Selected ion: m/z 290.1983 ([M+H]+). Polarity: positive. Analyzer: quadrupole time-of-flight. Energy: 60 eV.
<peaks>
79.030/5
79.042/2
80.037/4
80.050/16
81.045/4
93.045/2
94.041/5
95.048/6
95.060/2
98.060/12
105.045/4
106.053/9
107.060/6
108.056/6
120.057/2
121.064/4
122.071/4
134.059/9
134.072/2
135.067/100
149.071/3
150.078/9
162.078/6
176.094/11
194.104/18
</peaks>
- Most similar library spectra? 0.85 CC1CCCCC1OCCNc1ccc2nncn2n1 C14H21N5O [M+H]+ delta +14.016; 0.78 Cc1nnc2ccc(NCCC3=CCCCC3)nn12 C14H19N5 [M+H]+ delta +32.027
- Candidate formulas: C15H23N5O (+2.6 ppm), C13H28N3O2P (-3.1 ppm), C14H28ClN3O (-3.7 ppm); 8 CHNOPSFCl formulas within 10 ppm
- Give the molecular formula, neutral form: C15H23N5O
- Product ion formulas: 194.104 C8H12N5O+; 176.094 C8H10N5+; 162.078 C7H8N5+; 150.078 C6H8N5+; 135.067 C6H7N4+; 98.060 C5H8NO+; 95.048 C6H7O+; 80.050 C5H6N+
- Tentative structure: Cc1nnc2ccc(NCCOC3CCCCCC3)nn12
